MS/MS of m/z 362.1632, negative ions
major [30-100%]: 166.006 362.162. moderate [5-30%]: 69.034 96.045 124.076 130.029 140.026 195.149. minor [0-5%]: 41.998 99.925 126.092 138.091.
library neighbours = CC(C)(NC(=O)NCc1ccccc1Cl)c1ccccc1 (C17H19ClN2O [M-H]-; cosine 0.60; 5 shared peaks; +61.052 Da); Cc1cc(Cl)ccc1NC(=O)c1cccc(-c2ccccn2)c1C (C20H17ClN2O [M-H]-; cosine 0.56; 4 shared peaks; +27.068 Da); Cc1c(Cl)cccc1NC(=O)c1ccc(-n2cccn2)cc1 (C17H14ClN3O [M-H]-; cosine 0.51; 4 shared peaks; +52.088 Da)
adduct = [M-H]-
candidate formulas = C18H26N3O3P (-1.9 ppm), C19H26ClN3O2 (-2.4 ppm), C10H28ClFN7O2P (-2.7 ppm), C14H23F2N5O4 (-3.7 ppm); 28 CHNOPSFCl formulas within 5 ppm
formula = C19H26ClN3O2
precursor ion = C19H25ClN3O2-
diagnostic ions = 41.998 = cyanate
smiles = Cc1ccc(Cl)cc1NC(=O)N1CCC(CC(=O)N2CCCC2)CC1
name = N-(5-CHLORO-2-METHYLPHENYL)-4-[2-OXO-2-(PYRROLIDIN-1-YL)ETHYL]PIPERIDINE-1-CARBOXAMIDE
instrument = Orbitrap ID-X, MSn scans merged into one pseudo-MS2
collision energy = NCE 20/40/45/60 merged
